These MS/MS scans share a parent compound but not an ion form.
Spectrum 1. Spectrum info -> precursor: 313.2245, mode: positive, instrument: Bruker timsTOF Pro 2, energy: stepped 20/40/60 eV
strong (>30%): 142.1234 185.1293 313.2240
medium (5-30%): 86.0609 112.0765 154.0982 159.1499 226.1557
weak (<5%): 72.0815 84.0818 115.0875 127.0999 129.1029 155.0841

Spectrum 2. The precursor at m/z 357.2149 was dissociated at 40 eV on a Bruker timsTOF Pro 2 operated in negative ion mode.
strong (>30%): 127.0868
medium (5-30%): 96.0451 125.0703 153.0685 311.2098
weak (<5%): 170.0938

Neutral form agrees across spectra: 312.2172 from 313.2245 as [M+H]+; 312.2167 from 357.2149 as [M+HCOO]-.
- Formula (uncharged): C15H28N4O3
- Exercise: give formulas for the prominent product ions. from the [M+HCOO]- precursor, 311.2098 C15H27N4O3-, 153.0685 C7H9N2O2-, 127.0868 C6H11N2O-, 125.0703 C6H9N2O-, 96.0451 C5H6NO-
- Assigned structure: C1CN(CC(C)(C)NC(=O)NC2CCC(=O)N(C)C2)CCO1
